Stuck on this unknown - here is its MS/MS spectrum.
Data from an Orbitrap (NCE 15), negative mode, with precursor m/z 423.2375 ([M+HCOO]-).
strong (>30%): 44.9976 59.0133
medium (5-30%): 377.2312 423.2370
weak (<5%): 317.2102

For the [M+HCOO]- case the neutral comes to 423.2375 - 44.9982 = 378.2393 Da.
Formula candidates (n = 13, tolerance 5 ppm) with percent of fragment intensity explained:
C23H35FOS +0.1 ppm, 100%
C15H31FN6O4 +0.6 ppm, 100%
C16H27FN10 -3.0 ppm, 100%
C22H34O5 -3.5 ppm, 100%
C18H30F4N4 -3.6 ppm, 100%
Tied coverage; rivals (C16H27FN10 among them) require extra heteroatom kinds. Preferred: C22H34O5, -3.5 ppm, RDBE 6.
Assign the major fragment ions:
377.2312 C22H33O5-, loss of formic acid from the adduct (CH2O2)
317.2102 C20H29O3-, loss of C3H6O4
59.0133 C2H3O2-, loss of C21H32O5; acetate or sugar cross-ring ion
44.9976 CHO2-, loss of C22H34O5
Substructures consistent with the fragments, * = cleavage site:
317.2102 *C1CC(C)C(O)(CCC2=CC(=O)OC2)C2(C)CCCC(C)(C)C12
59.0133 *OC(C)=O
Identify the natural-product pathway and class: Terpenoids; Diterpenoids
The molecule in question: vitexilactone (C22H34O5), SMILES CC(=O)OC1CC(C)C(O)(CCC2=CC(=O)OC2)C2(C)CCCC(C)(C)C12.
